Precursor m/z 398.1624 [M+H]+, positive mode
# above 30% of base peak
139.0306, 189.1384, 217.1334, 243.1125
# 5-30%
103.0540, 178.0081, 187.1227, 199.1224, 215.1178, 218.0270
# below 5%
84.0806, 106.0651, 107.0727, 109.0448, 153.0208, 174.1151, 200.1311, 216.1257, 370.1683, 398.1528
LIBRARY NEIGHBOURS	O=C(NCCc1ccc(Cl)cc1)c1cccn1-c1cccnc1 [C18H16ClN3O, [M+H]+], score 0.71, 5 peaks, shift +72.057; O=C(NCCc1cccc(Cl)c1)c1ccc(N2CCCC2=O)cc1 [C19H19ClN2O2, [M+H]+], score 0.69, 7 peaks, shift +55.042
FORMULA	C22H24ClN3O2
SMILES	c1cc(CCNC(=O)c2ccc3c(c2)N(C)C(=O)C2CCCCN32)ccc1Cl
NAME	N-[2-(4-CHLOROPHENYL)ETHYL]-5-METHYL-6-OXO-5H,6H,6AH,7H,8H,9H,10H-PYRIDO[1,2-A]QUINOXALINE-3-CARBOXAMIDE
INSTRUMENT	Orbitrap ID-X
COLLISION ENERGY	NCE 45
